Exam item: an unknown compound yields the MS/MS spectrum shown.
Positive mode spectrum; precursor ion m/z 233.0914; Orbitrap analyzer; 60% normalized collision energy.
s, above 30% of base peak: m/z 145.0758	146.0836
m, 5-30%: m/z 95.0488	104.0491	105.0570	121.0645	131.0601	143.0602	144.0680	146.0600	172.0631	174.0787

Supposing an [M+H]+ ion, M works out to 233.0914 - 1.0073 = 232.0841 Da.
Within 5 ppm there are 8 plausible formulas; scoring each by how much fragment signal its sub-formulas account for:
C7H13ClN6O +0.8 ppm, 29%
C6H13N6O2P +1.6 ppm, 100%
C10H14F2N2S -1.9 ppm, 39%
C12H12N2O3 -2.9 ppm, 100%
C12H15ClF2 +4.7 ppm, 0%
Tied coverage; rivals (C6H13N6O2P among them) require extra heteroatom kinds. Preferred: C12H12N2O3, -2.9 ppm, RDBE 8.
Consistent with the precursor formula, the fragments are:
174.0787 C10H10N2O+, loss of C2H3O2
172.0631 C10H8N2O+, loss of C2H5O2
146.0836 C9H10N2+, loss of C3H3O3
145.0758 C9H9N2+, loss of C3H4O3
144.0680 C9H8N2+, loss of C3H5O3
Final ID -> COc1ccc(-n2nc(C(=O)O)cc2C)cc1 | C12H12N2O3
